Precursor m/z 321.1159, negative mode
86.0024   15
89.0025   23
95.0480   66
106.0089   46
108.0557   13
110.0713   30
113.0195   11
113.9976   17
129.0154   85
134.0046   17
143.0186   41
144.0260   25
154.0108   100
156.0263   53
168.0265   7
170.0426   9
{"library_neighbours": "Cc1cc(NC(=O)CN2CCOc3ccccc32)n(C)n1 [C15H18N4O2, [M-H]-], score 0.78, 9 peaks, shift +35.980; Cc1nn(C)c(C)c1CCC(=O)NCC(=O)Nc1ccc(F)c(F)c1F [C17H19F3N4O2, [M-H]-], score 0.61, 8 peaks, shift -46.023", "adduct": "[M-H]-", "neutral_mass": "322.1241", "candidate_formulas": "C15H16F2N4O2 (-3.0 ppm), C21H14N4 (+4.1 ppm), C19H24Cl2 (-7.2 ppm), C18H20F2OS (+9.0 ppm); 51 CHNOPSFCl formulas within 10 ppm", "formula": "C15H16F2N4O2", "smiles": "Cc1cc(NC(=O)CN2CCOc3cc(F)c(F)cc32)n(C)n1", "instrument": "Bruker timsTOF Pro 2", "collision_energy": "60 eV", "ccs": "174.8"}
